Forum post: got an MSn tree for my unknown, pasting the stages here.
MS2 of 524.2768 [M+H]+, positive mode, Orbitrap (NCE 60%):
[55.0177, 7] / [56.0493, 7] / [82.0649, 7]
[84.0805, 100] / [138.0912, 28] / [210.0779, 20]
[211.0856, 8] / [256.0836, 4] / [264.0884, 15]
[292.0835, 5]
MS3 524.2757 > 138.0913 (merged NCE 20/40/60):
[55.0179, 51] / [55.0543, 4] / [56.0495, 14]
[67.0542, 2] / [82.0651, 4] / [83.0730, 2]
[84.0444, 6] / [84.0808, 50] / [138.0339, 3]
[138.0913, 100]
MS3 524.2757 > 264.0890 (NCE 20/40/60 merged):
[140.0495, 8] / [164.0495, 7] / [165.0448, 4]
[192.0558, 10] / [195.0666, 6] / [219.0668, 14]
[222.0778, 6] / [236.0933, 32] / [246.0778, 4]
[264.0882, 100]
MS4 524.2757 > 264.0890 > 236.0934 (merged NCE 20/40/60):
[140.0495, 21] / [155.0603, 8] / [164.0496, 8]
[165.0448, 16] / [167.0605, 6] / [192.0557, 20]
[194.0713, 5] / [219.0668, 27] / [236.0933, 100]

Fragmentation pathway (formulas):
C30H34N7O2+ -(C22H22N6O)-> C8H12NO+
C30H34N7O2+ -(C16H24N2O)-> C14H10N5O+ -(CO)-> C13H10N5+
Empirical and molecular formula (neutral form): C30H33N7O2
In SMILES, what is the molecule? n1(C2CCCN(C(=O)C=C)C2)nc(-c2cccc(C(=O)Nc3ccc(C(C)C)c(C)c3)c2)c2c(N)ncnc21
Name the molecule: Discontinued See A191400
